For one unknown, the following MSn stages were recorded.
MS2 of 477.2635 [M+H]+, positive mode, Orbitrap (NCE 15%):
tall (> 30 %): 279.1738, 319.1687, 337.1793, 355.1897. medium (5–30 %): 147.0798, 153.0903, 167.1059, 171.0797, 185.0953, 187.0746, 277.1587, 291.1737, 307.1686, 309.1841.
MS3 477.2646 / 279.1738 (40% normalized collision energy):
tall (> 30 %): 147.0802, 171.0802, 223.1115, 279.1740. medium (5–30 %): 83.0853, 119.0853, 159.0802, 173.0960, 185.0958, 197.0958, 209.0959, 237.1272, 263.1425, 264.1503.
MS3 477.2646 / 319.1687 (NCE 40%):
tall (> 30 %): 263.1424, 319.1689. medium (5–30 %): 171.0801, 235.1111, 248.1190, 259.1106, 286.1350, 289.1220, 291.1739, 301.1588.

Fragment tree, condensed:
C27H38FO6+, minus C5H15FO4 gives C22H23O2+
Give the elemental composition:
C27H37FO6
2D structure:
CCCCC(=O)OC1(C(=O)CO)C(C)CC2C3CCC4=CC(=O)C=CC4(C)C3(F)C(O)CC21C
Structure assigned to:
Betamethasone valerate
